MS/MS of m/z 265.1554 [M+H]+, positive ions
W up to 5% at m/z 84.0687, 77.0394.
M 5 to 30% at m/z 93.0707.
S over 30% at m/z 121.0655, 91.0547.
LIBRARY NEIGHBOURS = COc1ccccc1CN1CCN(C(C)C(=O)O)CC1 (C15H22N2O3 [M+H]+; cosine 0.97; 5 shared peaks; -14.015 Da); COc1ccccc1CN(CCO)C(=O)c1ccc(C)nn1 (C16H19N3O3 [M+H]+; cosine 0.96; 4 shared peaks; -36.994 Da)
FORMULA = C14H20N2O3
FRAGMENTS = 121.0655 C8H9O+, 93.0707 C7H9+, 91.0547 C7H7+
GROUPS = carboxylic acid, methoxy, tertiary amine, benzene ring, piperazine
SMILES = COc1ccccc1CN1CCN(CC(=O)O)CC1
NAME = 2-{4-[(2-methoxyphenyl)methyl]piperazin-1-yl}acetic acid
INSTRUMENT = Bruker timsTOF Pro 2
COLLISION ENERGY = 40 eV
CCS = 158.8
